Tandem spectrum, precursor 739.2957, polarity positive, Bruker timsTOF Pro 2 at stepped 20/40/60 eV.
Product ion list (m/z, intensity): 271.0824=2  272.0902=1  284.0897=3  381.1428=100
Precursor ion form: [2M+Na]+. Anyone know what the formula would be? C19H22N2O5. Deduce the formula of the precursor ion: C38H44N4NaO10+. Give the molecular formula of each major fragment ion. 381.1428 C19H22N2NaO5+. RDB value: 10. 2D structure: O=C(O)C1CCCN1C(=O)Cc1ccc(OCc2c(C)noc2C)cc1.
